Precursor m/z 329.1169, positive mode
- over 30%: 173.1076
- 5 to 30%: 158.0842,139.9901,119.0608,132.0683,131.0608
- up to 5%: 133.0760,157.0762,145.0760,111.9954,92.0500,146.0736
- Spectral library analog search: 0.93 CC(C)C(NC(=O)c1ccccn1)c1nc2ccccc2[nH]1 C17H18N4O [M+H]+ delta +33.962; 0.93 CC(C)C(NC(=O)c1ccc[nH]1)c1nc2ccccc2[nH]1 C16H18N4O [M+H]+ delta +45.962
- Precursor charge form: [M+H]+
- MolecularFormula: C17H17ClN4O
- What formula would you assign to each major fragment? 173.1076 C11H13N2+, 158.0842 C10H10N2+, 139.9901 C6H3ClNO+
- Mass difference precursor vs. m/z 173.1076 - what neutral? C6H5ClN2O
- Notes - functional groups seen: amide, benzene ring, pyridine, imidazole, aryl chloride
- Assigned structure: CC(C)C(NC(=O)c1ccncc1Cl)c1nc2ccccc2[nH]1
- Instrument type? Bruker timsTOF Pro 2
- Energy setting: 40 eV
- CCS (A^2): 179.1
